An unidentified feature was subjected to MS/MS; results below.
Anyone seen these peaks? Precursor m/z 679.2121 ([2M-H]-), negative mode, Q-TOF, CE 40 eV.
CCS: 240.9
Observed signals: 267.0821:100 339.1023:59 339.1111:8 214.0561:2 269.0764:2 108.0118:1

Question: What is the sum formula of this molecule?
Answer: C15H20N2O5S
Question: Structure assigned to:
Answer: 3-{N-cyclopropyl-1-[4-(dimethylsulfamoyl)phenyl]formamido}propanoic acid
Question: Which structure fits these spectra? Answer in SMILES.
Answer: CN(C)S(=O)(=O)c1ccc(C(=O)N(CCC(=O)O)C2CC2)cc1
